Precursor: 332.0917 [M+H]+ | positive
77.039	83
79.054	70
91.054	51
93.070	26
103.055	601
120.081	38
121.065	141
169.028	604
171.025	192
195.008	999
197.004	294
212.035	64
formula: C15H14ClN5O2
fragments: 195.008 C7H4ClN4O+; 121.065 C8H9O+; 103.055 C8H7+
diagnostic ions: 91.054 = benzyl/tropylium, 77.039 = phenyl
rdbe: 11
groups: alcohol; urea; benzene ring; pyridine; aryl chloride
smiles: N(C(=O)NC(CO)c1ccccc1)c1nc2ccc(Cl)cn2n1
instrument: Bruker timsTOF Pro 2
collision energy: 40 eV
ccs: 177.9
